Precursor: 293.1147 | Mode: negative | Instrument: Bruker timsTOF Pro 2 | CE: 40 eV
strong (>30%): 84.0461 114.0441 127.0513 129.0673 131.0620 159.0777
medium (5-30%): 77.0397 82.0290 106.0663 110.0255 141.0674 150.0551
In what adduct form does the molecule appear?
[M-H]-
What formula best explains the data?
C14H18N2O5
Which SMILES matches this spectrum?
O=C(O)c1ccc(CNC(=O)NC2COCC2OC)cc1
